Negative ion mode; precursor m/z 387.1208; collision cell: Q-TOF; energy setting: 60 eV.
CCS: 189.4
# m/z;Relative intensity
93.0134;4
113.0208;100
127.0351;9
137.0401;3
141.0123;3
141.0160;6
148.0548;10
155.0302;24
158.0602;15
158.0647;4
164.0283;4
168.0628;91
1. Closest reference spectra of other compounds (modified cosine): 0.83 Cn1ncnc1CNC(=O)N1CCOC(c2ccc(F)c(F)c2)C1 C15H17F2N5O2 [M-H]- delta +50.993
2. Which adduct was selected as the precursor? [M+HCOO]-
3. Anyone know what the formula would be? C16H20F2N2O2S
4. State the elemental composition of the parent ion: C17H21F2N2O4S-
5. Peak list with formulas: 168.0628 C9H8F2N-, 158.0647 C7H12NOS-, 158.0602 C10H8NO-, 141.0160 C7H3F2O-, 113.0208 C6H3F2-
6. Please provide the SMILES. O=C(NC1CCSCC1)N1CCOC(c2ccc(F)c(F)c2)C1
